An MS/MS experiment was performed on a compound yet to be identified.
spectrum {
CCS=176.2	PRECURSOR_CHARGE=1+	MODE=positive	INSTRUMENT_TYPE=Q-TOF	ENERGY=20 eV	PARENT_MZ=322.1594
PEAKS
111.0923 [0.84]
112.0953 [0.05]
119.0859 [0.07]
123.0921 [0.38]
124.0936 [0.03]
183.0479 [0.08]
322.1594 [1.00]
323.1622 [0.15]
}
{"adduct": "[M+H]+", "formula": "C16H23N3O2S", "smiles": "Cc1cc(C)c(S(=O)(=O)NCc2c(C)nn(C)c2C)c(C)c1"}
